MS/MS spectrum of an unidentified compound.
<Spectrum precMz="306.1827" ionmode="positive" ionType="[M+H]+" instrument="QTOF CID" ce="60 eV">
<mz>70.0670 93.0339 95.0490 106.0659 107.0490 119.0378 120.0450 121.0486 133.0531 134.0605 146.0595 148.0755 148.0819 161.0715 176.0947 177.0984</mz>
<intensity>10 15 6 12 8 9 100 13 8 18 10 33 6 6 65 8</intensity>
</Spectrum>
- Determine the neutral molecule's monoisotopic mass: 305.1739
- What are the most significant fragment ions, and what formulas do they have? 176.0947 C10H12N2O+; 148.0755 C9H10NO+; 134.0605 C8H8NO+; 120.0450 C7H6NO+; 93.0339 C6H5O+
- What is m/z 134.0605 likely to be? C8H8NO+
- Predicted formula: C16H23N3O3
- Assigned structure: O=C(CN1CCN(c2ccccc2O)CC1)N1CCOCC1
